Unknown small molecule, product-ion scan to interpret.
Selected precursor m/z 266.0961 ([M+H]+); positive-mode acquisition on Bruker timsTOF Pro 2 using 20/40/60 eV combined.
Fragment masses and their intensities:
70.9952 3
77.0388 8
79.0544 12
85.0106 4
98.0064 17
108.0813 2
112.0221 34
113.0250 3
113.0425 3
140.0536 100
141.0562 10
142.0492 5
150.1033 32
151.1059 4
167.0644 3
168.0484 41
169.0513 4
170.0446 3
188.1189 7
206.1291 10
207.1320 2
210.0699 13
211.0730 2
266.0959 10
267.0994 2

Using [M+H]+, the arithmetic 266.0961 - 1.0073 gives 265.0888 Da for M.
For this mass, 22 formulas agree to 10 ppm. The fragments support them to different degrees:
C12H15N3O2S +1.2 ppm, 90%
C9H16FN3O3S -3.1 ppm, 85%
C7H16ClN7S +4.5 ppm, 69%
C10H20NO3PS -5.0 ppm, 72%
Of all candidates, C12H15N3O2S explains the product ions best (+1.2 ppm, RDBE 7).
Reading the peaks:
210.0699 C9H12N3OS+, loss of C3H4O
168.0484 C8H10NOS+, loss of C4H6N2O
140.0536 C7H10NS+, loss of C5H6N2O2
112.0221 C5H6NS+, loss of C7H10N2O2
98.0064 C4H4NS+, loss of C8H12N2O2
Solution: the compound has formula C12H15N3O2S and SMILES CCc1nc(Cn2c3c(sc2=O)CCCC3)no1.
